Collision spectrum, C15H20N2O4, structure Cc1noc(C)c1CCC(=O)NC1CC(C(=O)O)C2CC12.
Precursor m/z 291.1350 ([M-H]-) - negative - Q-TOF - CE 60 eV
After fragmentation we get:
major (> 30 %)	83.0501 140.0711
moderate (5–30 %)	94.0650 97.0649 106.0658 108.0475 138.0561
minor (≤ 5 %)	78.0345 80.0497 82.0665 122.0611
